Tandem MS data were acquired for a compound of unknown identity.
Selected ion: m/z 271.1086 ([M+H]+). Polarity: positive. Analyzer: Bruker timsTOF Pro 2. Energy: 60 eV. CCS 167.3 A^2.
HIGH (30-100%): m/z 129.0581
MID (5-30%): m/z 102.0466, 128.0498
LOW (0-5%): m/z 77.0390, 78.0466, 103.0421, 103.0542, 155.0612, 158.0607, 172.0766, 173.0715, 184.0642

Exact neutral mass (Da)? 270.1004
Precursor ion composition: C15H15N2O3+
Top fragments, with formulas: 129.0581 C9H7N+; 128.0498 C9H6N+
Any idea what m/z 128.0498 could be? C9H6N+
Neutral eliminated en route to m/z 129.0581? C6H8NO3
Characteristic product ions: 77.0390 = phenyl
Determine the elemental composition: C15H14N2O3
In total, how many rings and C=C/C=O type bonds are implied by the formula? 10
What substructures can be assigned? carboxylic acid; amide; benzene ring; pyridine
SMILES: c12ccc(C(=O)NC3(C(=O)O)CCC3)cc1cccn2
